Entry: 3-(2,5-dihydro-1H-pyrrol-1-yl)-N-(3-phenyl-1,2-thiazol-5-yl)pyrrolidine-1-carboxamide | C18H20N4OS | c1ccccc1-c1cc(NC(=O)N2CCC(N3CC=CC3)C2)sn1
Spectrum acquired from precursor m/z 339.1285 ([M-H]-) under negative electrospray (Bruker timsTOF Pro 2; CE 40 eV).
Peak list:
65.997 / 4 <C3NO->, 66.035 / 4 <C4H4N->, 135.092 / 4 <C8H11N2->, 175.036 / 4, 201.012 / 60 <C10H5N2OS->, 203.030 / 4 <C10H7N2OS->, 270.070 / 46 <C14H12N3OS->, 337.113 / 100, 339.125 / 7
CCS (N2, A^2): 268.3
